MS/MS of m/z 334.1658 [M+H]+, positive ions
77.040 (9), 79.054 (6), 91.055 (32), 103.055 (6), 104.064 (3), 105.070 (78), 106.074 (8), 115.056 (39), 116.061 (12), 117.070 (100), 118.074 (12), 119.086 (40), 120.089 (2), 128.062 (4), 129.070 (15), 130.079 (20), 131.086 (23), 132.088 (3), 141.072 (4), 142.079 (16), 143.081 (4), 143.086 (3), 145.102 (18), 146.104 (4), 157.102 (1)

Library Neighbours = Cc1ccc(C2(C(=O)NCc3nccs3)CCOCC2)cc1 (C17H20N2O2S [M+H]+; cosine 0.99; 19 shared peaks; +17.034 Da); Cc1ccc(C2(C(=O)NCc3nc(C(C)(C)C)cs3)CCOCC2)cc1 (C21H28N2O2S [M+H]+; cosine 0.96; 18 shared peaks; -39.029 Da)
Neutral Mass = 333.1576
Formula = C18H23NO5
Groups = carboxylic acid, amide, benzene ring, morpholine
Smiles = Cc1ccc(C2(C(=O)N3CCOC(C(=O)O)C3)CCOCC2)cc1
Name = 4-[4-(4-methylphenyl)oxane-4-carbonyl]morpholine-2-carboxylic acid
Instrument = Bruker timsTOF Pro 2
Collision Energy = 60 eV
Ccs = 170.0
